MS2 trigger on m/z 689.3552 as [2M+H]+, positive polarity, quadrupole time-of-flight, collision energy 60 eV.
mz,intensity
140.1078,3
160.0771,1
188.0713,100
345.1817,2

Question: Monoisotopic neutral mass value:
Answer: 344.1736
Question: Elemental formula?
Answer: C19H24N2O4
Question: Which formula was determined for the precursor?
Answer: C38H49N4O8+
Question: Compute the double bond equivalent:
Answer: 9
Question: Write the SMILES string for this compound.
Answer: O=C(O)CCC1CCCCN1C(=O)c1ccc(N2CCCC2=O)cc1
